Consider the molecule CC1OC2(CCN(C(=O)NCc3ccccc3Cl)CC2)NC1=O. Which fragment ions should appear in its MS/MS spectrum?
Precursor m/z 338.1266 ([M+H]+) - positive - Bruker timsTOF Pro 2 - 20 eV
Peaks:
s [> 30 %]: 82.0655 [C5H8N+] 142.0868 [C7H12NO2+] 154.0869 [C8H12NO2+] 171.1134 [C8H15N2O2+]. m [5–30 %]: 70.0657 [C4H8N+] 125.0150 [C7H6Cl+] 125.0715 [C6H9N2O+] 197.0483 [C9H10ClN2O+] 197.0929 [C9H13N2O3+] 249.0792 [C13H14ClN2O+] 338.1270 [C16H21ClN3O3+].
